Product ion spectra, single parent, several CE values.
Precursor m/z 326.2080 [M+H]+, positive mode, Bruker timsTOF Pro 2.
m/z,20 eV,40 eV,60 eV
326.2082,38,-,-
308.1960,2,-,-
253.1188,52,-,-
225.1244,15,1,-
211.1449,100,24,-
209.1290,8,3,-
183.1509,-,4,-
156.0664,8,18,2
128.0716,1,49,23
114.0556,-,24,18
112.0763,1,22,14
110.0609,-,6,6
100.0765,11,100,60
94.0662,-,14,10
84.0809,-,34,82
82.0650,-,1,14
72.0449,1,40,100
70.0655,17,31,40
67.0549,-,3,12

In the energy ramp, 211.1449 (C11H19N2O2+) starts as the base peak and 72.0449 (C3H6NO+) ends as it.
{"fragments": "253.1188 C12H17N2O4+, 225.1244 C11H17N2O3+, 211.1449 C11H19N2O2+, 156.0664 C7H10NO3+, 128.0716 C6H10NO2+, 114.0556 C5H8NO2+, 112.0763 C6H10NO+, 100.0765 C5H10NO+", "formula": "C16H27N3O4", "smiles": "CCN(CC)C(=O)N1CCCC(C(=O)N(CC(=O)O)C2CC2)C1"}
